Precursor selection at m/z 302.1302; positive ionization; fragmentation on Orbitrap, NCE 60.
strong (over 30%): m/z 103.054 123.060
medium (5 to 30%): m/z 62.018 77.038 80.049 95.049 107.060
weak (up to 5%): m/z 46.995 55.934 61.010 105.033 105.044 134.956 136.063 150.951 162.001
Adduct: [M+H]+
Diagnostic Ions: 77.038 = phenyl
Formula: C16H16FN3O2
Rdbe: 10
Smiles: c1(C(=O)NCCc2ccc(F)cc2)cc2c(nn1)CCOC2
